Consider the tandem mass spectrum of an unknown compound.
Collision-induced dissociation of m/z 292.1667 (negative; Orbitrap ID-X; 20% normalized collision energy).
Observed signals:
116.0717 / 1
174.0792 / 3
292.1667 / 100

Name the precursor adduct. [M-H]-. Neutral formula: C15H23N3O3. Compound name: (2S)-N,3-dimethyl-2-{[2-oxo-6-(propan-2-yl)-1,2-dihydropyridin-3-yl]formamido}butanamide. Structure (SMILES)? N(C(=O)c1ccc(C(C)C)[nH]c1=O)C(C(=O)NC)C(C)C.
